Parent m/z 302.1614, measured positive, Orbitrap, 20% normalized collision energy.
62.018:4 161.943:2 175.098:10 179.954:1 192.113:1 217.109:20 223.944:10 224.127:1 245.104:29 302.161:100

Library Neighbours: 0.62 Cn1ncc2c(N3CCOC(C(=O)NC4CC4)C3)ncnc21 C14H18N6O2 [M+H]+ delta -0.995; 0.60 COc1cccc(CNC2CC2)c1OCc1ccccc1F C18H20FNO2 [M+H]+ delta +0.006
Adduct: [M+H]+
Formula: C15H19N5O2
Fragments: 245.104 C12H13N4O2+, 217.109 C11H13N4O+, 175.098 C9H11N4+
Groups: amide, pyridine, morpholine, imidazole
Smiles: Cn1c(N2CCOC(C(=O)NC3CC3)C2)nc2cccnc21
